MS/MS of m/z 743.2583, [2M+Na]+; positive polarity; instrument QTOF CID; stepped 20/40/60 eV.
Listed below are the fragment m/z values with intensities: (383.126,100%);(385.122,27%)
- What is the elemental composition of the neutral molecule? C18H21ClN4O2
